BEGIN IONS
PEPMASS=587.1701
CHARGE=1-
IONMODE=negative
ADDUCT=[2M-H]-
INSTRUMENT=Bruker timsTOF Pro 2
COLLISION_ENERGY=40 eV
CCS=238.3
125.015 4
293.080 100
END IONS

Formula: C13H15ClN4O2
Smiles: OC(=O)CN(Cc1ccc(Cl)cc1)Cc1cn(C)nn1
